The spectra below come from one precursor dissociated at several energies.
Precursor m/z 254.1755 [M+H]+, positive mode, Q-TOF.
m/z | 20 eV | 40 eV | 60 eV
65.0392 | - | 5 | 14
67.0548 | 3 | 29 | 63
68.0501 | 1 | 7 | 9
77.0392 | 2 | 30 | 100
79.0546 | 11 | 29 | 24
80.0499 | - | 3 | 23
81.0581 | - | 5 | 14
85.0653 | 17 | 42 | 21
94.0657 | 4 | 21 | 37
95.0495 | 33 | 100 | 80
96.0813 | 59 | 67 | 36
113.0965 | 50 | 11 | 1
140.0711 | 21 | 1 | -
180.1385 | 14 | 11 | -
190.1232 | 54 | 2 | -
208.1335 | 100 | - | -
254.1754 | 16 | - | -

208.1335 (C12H18NO2+) is most intense at low collision energy but is overtaken by 77.0392 (C6H5+) at high collision energy.
1. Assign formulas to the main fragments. 208.1335 C12H18NO2+, 190.1232 C12H16NO+, 180.1385 C11H18NO+, 140.0711 C7H10NO2+, 113.0965 C7H13O+, 96.0813 C6H10N+, 95.0495 C6H7O+, 94.0657 C6H8N+
2. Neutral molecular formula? C14H23NO3
3. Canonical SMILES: CCOC1(C(=O)N2CC(O)C3(CC3)C2)CCCC1
